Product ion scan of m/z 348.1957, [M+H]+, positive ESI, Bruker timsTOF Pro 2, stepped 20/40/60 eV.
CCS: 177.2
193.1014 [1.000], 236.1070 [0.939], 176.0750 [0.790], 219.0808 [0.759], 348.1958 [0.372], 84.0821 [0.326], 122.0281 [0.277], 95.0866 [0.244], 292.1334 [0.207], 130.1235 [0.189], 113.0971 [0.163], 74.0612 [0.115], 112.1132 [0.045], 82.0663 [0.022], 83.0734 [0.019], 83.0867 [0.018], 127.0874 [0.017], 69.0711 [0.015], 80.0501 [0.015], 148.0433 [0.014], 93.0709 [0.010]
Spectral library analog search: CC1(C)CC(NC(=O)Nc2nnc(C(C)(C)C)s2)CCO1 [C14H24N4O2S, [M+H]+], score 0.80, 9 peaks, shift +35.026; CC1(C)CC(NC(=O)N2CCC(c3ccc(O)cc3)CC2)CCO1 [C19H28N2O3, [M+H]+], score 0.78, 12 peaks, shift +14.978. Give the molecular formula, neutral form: C15H29N3O4S. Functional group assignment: sulfonamide; urea; piperidine. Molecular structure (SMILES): CCS(=O)(=O)N1CCC(NC(=O)NC2CCOC(C)(C)C2)CC1.
